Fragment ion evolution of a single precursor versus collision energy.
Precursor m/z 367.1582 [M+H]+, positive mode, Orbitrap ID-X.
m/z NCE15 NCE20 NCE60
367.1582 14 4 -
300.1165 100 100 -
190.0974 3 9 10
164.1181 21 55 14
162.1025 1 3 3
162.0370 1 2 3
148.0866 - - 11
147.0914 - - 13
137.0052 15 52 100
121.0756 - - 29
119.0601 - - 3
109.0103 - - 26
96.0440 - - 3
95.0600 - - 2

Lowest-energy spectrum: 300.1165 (C16H18N3OS+) on top. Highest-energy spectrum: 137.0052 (C7H5OS+) on top.
{"fragments": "300.1165 C16H18N3OS+; 190.0974 C10H12N3O+; 164.1181 C9H14N3+; 148.0866 C8H10N3+; 147.0914 C9H11N2+; 137.0052 C7H5OS+; 121.0756 C7H9N2+; 109.0103 C6H5S+", "formula": "C20H22N4OS", "smiles": "O=C(CC(c1cccs1)n1cccc1)N1CCN(c2ccccn2)CC1"}
